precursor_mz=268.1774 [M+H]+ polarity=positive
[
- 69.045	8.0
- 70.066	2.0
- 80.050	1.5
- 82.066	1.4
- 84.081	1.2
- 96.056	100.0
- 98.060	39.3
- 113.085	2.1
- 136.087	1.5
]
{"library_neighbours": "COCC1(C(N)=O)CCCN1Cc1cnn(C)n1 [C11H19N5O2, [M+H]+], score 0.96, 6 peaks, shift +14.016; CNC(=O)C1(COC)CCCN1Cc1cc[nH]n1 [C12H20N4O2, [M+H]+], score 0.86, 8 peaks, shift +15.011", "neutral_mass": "267.1695", "candidate_formulas": "C9H22FN5O3 (-2.0 ppm), C12H21N5O2 (+2.2 ppm), C11H26ClN3O2 (-4.6 ppm), C7H22ClN9 (+5.4 ppm), C11H25NO6 (+7.2 ppm); 6 CHNOPSFCl formulas within 10 ppm", "formula": "C12H21N5O2", "precursor_ion": "C12H22N5O2+", "fragments": "98.060 C5H8NO+; 96.056 C4H6N3+", "groups": "amide; methoxy; tertiary amine; pyrrolidine", "smiles": "CNC(=O)C1(COC)CCCN1Cc1cnn(C)n1", "instrument": "Bruker timsTOF Pro 2", "collision_energy": "60 eV", "ccs": "160.8"}
